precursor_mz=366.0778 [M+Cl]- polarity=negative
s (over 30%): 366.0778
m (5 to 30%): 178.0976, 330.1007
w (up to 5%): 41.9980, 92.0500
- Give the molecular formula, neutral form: C17H18ClN3O2
- Observed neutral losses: ClH (hydrogen chloride) to 330.1007
- Annotated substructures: amide; benzene ring; pyridine; aryl chloride
- Library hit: N-(2-{[(4-chlorophenyl)acetyl]amino}ethyl)-6-methylnicotinamide
- What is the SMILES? Cc1ccc(C(=O)NCCNC(=O)Cc2ccc(Cl)cc2)cn1
- MS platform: Orbitrap ID-X
- Which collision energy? merged NCE 15/20/60
